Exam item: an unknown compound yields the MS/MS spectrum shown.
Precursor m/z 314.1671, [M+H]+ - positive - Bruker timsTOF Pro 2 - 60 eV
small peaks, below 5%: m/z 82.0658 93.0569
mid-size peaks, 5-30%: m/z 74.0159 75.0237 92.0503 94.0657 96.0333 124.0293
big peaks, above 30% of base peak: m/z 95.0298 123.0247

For [M+H]+ the neutral molecule weighs 314.1671 - 1.0073 = 313.1598.
formula_candidates=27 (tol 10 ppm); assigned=C18H20FN3O; error=+2.5 ppm; rdbe=10
Diagnostic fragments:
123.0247 C7H4FO+, loss of C11H17N3
95.0298 C6H4F+, loss of C12H17N3O
Formula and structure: C18H20FN3O; c1(CN(CC2CCNC2)C(=O)c2ccc(F)cc2)cccnc1
